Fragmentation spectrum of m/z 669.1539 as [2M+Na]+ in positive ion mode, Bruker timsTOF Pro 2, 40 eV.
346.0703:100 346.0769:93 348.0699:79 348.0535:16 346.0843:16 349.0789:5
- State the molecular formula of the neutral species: C15H15ClFN3O2
